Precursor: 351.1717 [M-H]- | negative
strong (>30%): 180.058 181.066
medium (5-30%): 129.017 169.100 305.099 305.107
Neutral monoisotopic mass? 352.1787. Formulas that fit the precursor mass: C13H26ClFN6O2 (0.0 ppm), C21H24N2O3 (+0.8 ppm), C16H27F3N2OS (-1.8 ppm), C15H30Cl2N4O (-2.0 ppm), C18H25FN2O4 (-2.4 ppm); 47 CHNOPSFCl formulas within 10 ppm. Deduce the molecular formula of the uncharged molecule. C21H24N2O3. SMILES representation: CC(NC(=O)C1c2ccccc2Oc2ccccc21)C(=O)NC(C)(C)C. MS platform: Bruker timsTOF Pro 2. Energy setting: stepped 20/40/60 eV. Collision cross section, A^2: 195.3.
